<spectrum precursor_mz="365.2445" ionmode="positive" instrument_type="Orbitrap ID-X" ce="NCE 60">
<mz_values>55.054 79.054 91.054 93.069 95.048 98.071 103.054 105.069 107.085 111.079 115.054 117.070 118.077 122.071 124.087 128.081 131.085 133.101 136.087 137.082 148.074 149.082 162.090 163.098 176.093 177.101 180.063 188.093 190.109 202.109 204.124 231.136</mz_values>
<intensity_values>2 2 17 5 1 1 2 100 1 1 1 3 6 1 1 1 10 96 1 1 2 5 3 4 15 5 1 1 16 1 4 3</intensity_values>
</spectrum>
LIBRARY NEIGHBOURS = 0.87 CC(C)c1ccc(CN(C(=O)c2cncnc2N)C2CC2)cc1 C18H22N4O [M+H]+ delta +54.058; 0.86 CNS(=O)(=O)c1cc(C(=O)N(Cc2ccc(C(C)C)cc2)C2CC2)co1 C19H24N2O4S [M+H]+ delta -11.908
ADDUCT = [M+H]+
FORMULA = C21H28N6
FRAGMENTS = 133.101 C10H13+; 105.069 C8H9+; 91.054 C7H7+
RDBE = 11
SMILES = CCc1nnc2cc(N3CCN(Cc4ccc(C(C)C)cc4)CC3)cnn12
